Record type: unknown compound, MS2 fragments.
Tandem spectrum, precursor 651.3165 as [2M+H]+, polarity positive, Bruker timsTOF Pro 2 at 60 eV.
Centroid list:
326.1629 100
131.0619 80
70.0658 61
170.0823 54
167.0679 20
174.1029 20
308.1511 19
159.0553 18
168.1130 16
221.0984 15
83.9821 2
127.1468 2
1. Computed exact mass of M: 325.1539
2. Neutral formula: C17H19N5O2
3. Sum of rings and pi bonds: 11
4. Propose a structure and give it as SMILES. CCc1nc(C2CCCN2C(=O)Cc2n[nH]c3ccccc23)no1
